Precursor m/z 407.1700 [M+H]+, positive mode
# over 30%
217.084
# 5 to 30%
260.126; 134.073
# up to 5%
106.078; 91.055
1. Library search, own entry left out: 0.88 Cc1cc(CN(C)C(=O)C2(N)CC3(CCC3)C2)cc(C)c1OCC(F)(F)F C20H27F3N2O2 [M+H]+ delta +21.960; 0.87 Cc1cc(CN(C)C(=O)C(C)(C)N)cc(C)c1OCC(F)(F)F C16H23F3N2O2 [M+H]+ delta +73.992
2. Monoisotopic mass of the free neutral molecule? 406.1617
3. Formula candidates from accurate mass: C24H29Cl2F (-0.8 ppm), C20H21F3N4O2 (+2.6 ppm), C10H28ClFN10S2 (+3.7 ppm); 147 CHNOPSFCl formulas within 10 ppm
4. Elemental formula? C20H21F3N4O2
5. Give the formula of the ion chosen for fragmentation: C20H22F3N4O2+
6. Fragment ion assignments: 260.126 C13H17F3NO+; 217.084 C11H12F3O+; 91.055 C7H7+
7. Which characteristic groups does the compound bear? tertiary amine; benzene ring; pyridine; trifluoromethyl
8. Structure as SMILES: Cc1cc(CN(C)Cc2nc(-c3ccccn3)no2)cc(C)c1OCC(F)(F)F
9. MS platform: Bruker timsTOF Pro 2
10. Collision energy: 20/40/60 eV combined
11. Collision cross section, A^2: 179.9
